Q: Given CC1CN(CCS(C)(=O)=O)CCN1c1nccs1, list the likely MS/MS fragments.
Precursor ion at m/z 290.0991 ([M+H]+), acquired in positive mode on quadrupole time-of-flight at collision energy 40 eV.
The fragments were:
strong (>30%): 127.0331 [C5H7N2S+] 141.0487 [C6H9N2S+]
medium (5-30%): 96.0813 [C6H10N+] 100.0219 [C4H6NS+] 101.0176 [C3H5N2S+] 164.0748 [C6H14NO2S+] 167.0645 [C8H11N2S+] 196.0915 [C9H14N3S+]
